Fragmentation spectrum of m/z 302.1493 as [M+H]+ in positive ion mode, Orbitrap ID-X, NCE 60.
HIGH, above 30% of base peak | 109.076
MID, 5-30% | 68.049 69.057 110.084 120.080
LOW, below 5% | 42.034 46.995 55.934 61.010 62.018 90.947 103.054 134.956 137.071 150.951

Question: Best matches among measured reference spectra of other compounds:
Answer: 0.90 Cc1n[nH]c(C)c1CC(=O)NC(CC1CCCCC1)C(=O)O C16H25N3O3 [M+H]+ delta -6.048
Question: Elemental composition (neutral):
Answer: C16H19N3O3
Question: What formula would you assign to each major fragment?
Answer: 137.071 C7H9N2O+, 120.080 C8H10N+, 110.084 C6H10N2+, 109.076 C6H9N2+
Question: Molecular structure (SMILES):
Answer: Cc1[nH]nc(C)c1CC(=O)NC(Cc1ccccc1)C(=O)O
